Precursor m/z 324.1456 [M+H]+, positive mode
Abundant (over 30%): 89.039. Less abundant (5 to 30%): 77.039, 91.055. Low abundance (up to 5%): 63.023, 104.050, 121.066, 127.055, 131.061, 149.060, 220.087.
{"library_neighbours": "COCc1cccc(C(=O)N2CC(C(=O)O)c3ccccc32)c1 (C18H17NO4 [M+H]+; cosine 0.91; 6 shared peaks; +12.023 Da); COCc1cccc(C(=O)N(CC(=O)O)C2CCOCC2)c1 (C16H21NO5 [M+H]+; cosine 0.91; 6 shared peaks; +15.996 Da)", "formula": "C17H17N5O2", "smiles": "COCc1cccc(C(=O)Nc2ccc(C)c(-n3cnnn3)c2)c1", "instrument": "Bruker timsTOF Pro 2", "collision_energy": "60 eV", "ccs": "190.4"}
